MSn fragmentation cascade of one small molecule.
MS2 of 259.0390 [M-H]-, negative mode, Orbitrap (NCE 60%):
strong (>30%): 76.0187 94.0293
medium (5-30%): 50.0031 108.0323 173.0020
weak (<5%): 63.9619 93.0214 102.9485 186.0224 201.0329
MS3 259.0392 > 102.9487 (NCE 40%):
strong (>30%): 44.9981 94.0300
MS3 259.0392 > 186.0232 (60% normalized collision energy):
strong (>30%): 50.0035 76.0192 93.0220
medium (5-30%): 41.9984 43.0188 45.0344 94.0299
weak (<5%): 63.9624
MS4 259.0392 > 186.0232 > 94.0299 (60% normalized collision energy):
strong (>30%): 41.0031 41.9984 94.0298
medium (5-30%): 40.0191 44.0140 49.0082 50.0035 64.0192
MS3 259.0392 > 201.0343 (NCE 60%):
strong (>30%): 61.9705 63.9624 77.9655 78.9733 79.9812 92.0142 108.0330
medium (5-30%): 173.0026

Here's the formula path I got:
C9H11N2O5S- -(C2H3NO2)-> C7H8NO3S- -(C2H4O2S)-> C5H4NO-
C9H11N2O5S- -(C2H2O2)-> C7H9N2O3S-
FORMULA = C9H12N2O5S
SMILES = c1(OCC)ccc(S(=O)(=O)NCC(=O)O)cn1
